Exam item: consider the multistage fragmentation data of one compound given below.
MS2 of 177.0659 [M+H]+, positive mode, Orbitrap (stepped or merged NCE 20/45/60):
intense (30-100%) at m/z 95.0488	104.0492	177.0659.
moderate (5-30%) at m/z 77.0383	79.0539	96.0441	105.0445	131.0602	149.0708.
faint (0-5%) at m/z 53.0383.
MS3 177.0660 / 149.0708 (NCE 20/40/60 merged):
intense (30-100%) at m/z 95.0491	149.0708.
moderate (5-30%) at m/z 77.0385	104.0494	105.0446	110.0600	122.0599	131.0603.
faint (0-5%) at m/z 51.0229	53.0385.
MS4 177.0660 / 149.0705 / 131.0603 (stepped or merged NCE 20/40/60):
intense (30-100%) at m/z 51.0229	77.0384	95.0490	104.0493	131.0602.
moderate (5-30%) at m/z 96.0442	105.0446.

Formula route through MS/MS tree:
C9H9N2O2+, minus CO gives C8H9N2O+, minus H2O gives C8H7N2+
formula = C9H8N2O2
smiles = Cc1ccn2cc(C(=O)O)nc2c1
